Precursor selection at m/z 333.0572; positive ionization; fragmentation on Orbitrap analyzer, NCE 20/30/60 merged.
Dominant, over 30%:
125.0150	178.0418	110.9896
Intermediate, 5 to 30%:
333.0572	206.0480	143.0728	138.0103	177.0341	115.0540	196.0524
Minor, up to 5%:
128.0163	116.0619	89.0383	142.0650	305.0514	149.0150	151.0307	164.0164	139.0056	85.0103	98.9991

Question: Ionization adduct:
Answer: [M+H]+
Question: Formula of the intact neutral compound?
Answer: C15H13ClN4OS
Question: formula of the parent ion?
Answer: C15H14ClN4OS+
Question: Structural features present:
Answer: amide, benzene ring, thiophene, aryl chloride
Question: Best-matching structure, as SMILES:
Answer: Clc1ccccc1Cn1cc(CNC(=O)c2cccs2)nn1
